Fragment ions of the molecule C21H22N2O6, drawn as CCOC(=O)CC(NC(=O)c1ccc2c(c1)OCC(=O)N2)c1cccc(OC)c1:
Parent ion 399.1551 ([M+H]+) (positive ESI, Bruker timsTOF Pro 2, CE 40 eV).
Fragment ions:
M/Z: 105.0703 109.0653 120.0452 122.0612 135.0810 137.0608 148.0399 150.0557 161.0606 165.0917 176.0352 193.0615
relative abundance: 0.02 0.30 0.02 0.02 0.07 0.33 0.08 0.10 0.15 0.37 1.00 0.14
assignment: [C8H9+] [C7H9O+] [C7H6NO+] [C7H8NO+] [C9H11O+] - [C8H6NO2+] [C8H8NO2+] [C10H9O2+] [C10H13O2+] [C9H6NO3+] [C9H9N2O3+]
